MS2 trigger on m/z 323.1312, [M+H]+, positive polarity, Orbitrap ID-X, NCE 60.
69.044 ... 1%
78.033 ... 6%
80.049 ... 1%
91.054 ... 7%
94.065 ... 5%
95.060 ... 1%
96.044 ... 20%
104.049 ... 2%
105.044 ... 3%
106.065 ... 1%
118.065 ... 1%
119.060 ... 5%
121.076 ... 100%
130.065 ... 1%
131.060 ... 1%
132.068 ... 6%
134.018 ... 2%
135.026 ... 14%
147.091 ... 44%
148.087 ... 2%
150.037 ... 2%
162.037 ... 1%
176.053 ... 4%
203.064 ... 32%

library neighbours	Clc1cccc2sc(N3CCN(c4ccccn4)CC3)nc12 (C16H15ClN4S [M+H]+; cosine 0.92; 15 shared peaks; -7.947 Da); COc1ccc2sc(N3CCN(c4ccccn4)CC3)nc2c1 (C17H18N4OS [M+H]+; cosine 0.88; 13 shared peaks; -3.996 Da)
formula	C18H18N4S
fragments	203.064 C11H11N2S+, 147.091 C9H11N2+, 121.076 C7H9N2+
smiles	c1ccc(-c2csc(N3CCN(c4ccccn4)CC3)n2)cc1
